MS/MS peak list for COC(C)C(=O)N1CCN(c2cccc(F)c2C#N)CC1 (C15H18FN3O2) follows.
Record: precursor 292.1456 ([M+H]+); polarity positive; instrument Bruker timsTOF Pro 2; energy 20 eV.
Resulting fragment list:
# Short, up to 5%
175.067, 260.119
# Medium, 5 to 30%
189.083
# Tall, over 30%
206.110, 232.126, 292.146
